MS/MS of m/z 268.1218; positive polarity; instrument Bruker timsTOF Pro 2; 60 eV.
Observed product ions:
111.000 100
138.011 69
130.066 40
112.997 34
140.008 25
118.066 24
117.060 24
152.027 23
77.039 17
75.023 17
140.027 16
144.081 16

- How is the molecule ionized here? [M+H]+
- What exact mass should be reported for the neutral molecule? 267.1138
- Proposed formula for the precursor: C13H19ClN3O+
- Main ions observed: 138.011 C7H5ClN+; 130.066 C9H8N+; 118.066 C8H8N+; 117.060 C8H7N+; 111.000 C6H4Cl+
- Peak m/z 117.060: C8H7N+
- Determine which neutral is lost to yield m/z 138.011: C6H14N2O
- Any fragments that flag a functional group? 77.039 = phenyl
- Elemental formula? C13H18ClN3O
- Number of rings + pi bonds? 6
- What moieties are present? aniline nitrogen; urea; benzene ring; piperidine; aryl chloride
- SMILES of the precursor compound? CNC(=O)NC1CCCN(c2ccccc2Cl)C1
